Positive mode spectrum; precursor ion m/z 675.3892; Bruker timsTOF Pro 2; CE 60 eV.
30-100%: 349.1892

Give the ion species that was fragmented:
[2M+Na]+
So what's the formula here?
C20H26N2O2
